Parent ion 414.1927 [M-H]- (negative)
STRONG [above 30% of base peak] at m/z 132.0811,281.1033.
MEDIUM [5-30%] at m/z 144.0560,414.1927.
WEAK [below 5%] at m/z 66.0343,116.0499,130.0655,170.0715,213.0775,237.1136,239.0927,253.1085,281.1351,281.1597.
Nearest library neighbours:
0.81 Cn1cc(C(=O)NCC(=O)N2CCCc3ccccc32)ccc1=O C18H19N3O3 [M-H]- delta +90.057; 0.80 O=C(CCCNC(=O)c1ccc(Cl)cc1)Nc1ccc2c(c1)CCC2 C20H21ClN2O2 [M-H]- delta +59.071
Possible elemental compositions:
C18H32F3NO4S (-1.1 ppm), C24H25N5O2 (-2.0 ppm), C18H36Cl2FN3S (+2.1 ppm), C18H38ClNO3S2 (+4.4 ppm), C21H26FN5O3 (-4.8 ppm); 47 CHNOPSFCl formulas within 5 ppm
MolecularFormula:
C24H25N5O2
Name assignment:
2-METHYL-1-{1-[5-(PYRIDIN-4-YL)-1H-PYRAZOLE-3-CARBONYL]PIPERIDINE-4-CARBONYL}-2,3-DIHYDRO-1H-INDOLE
Please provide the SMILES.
CC1Cc2ccccc2N1C(=O)C1CCN(C(=O)c2cc(-c3ccncc3)n[nH]2)CC1
Which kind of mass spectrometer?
Orbitrap ID-X
Which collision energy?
NCE 45%
